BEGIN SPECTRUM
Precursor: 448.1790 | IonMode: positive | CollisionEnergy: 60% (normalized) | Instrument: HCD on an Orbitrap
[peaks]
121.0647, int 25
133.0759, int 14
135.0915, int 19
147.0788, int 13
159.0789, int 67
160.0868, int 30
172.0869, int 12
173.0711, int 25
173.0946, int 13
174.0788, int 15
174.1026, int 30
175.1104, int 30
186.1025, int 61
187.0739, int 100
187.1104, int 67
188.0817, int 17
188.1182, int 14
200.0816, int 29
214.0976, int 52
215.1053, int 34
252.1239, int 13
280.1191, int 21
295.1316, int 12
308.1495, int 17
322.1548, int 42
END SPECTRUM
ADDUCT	[M+H]+
FORMULA	C24H25N5O2S
SMILES	Cc1cccc(OCC(=O)Nc2ccc3c(c2)nc(CSc2nccc(C)n2)n3CC)c1
